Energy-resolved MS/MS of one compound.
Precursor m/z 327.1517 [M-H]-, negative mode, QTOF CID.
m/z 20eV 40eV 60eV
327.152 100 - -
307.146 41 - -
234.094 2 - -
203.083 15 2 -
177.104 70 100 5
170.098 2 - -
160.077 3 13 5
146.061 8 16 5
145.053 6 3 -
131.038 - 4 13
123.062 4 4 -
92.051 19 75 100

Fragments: 307.146 C19H19N2O2-, 203.083 C11H11N2O2-, 177.104 C10H13N2O-, 160.077 C10H10NO-, 146.061 C9H8NO-, 131.038 C8H5NO-
Formula: C19H21FN2O2
Smiles: CC(C(=O)NC(C)(C)C(=O)Nc1ccccc1)c1ccccc1F
